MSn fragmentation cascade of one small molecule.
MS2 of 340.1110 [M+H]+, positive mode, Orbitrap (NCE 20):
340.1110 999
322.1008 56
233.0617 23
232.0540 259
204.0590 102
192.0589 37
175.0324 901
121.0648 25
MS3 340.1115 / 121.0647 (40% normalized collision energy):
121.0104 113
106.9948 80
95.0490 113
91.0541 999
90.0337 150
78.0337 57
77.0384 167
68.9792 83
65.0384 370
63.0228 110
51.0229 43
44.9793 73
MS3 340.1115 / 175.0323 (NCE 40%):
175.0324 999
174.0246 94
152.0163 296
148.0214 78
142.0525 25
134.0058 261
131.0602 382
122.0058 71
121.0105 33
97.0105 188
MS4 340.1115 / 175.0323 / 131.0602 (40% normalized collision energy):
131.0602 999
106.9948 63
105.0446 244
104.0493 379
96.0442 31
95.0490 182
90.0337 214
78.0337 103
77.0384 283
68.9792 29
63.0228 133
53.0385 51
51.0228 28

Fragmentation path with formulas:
C18H18N3O2S+, minus C10H9N3OS gives C8H9O+
C18H18N3O2S+, minus C9H11NO2 gives C9H7N2S+, minus CS gives C8H7N2+
Question: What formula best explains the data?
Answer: C18H17N3O2S
Question: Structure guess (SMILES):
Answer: Cc1ccccc1OCC(=O)NCc1nccnc1-c1ccsc1
